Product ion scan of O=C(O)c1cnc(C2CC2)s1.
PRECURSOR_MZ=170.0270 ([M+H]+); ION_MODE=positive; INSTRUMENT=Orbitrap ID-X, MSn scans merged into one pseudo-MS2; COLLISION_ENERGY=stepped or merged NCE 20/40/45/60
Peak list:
# s 30-100%
58.995; 170.027 [C7H8NO2S+]
# m 5-30%
54.034; 57.987; 85.010; 98.006 [C4H4NS+]; 126.037 [C6H8NS+]
# w 0-5%
44.979; 68.049; 86.006 [C3H4NS+]; 116.016 [C4H6NOS+]; 124.021 [C6H6NS+]; 141.996 [C5H4NO2S+]
